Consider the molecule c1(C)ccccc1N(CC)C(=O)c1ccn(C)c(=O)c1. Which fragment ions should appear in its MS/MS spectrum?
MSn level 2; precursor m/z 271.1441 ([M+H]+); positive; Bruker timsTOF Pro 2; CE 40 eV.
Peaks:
80.0498: 20
84.0448: 7
91.0544: 10
106.0656: 7
108.0449: 18
109.0525: 100
110.0600: 29
126.0554: 8
134.0603: 14
134.0966: 26
135.0556: 17
136.0395: 19
156.0804: 5
174.0913: 8
213.1023: 29
215.1170: 7
225.1023: 12
227.0813: 8
243.1123: 14
271.1432: 10
Collision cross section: 162.7
